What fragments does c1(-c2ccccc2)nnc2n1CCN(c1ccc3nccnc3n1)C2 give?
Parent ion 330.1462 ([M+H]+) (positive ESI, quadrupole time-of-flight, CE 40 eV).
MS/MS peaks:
{"peakList": [[103.055, 3], [104.050, 43], [130.041, 4, "C7H4N3+"], [130.066, 2], [146.072, 16, "C8H8N3+"], [147.068, 5, "C7H7N4+"], [158.072, 34, "C9H8N3+"], [171.067, 3, "C9H7N4+"], [173.083, 100, "C9H9N4+"], [184.087, 6, "C11H10N3+"], [185.083, 7, "C10H9N4+"]]}
